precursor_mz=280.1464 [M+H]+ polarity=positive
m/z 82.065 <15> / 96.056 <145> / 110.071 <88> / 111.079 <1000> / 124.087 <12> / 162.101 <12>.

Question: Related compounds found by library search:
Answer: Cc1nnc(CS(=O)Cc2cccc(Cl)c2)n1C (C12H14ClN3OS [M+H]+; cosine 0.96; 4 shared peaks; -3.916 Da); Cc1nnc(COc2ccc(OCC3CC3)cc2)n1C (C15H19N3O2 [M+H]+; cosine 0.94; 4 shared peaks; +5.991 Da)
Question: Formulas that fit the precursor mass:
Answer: C7H18FN9S (+0.5 ppm), C14H18FN3O2 (+2.9 ppm), C17H17N3O (+7.0 ppm); 14 CHNOPSFCl formulas within 10 ppm
Question: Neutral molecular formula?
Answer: C14H18FN3O2
Question: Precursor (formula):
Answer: C14H19FN3O2+
Question: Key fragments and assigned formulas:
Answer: 110.071 C5H8N3+, 96.056 C4H6N3+
Question: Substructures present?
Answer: benzene ring; aryl fluoride
Question: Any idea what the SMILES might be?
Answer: Cc1nnc(COc2ccc(F)cc2OC(C)C)n1C
Question: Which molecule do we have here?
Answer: 3-{[4-fluoro-2-(propan-2-yloxy)phenoxy]methyl}-4,5-dimethyl-4H-1,2,4-triazole
Question: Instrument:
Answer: Bruker timsTOF Pro 2
Question: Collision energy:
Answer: 60 eV
Question: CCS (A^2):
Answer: 163.0
